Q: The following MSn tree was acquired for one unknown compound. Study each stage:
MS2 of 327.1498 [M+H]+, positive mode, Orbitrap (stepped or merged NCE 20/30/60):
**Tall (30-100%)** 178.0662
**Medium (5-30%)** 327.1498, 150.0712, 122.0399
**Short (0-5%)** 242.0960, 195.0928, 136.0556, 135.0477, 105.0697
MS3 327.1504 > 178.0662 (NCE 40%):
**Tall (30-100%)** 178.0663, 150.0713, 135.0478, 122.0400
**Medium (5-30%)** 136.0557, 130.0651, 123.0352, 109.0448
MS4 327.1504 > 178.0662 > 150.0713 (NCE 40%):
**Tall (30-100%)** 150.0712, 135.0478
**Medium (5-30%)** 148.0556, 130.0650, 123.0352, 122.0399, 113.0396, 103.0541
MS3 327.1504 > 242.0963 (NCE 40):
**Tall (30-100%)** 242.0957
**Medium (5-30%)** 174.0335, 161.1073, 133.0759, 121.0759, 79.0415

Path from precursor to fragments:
C19H20FN2O2+ -(C9H11NO)-> C10H9FNO+ -(CO)-> C9H9FN+
{"formula": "C19H19FN2O2", "smiles": "c1(CCC(=O)NC2CC(=O)N(c3ccc(F)cc3)C2)ccccc1", "name": "N-[1-(4-fluorophenyl)-5-oxopyrrolidin-3-yl]-3-phenylpropanamide"}
